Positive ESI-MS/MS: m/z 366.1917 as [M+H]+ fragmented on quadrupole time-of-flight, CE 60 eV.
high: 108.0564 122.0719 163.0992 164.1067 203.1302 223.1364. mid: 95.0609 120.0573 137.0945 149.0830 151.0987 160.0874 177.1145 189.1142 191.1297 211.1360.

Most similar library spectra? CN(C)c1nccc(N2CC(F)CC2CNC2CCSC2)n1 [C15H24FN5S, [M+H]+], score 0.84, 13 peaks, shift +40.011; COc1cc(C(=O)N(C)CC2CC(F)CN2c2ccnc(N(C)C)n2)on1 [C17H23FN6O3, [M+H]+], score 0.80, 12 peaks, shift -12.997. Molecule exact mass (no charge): 365.1839. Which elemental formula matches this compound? C15H23F4N5O. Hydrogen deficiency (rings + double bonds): 5. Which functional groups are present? alcohol, tertiary amine, pyrrolidine, pyrimidine, trifluoromethyl. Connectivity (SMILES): CN(CC1CC(F)CN1c1ccnc(N(C)C)n1)CC(O)C(F)(F)F.
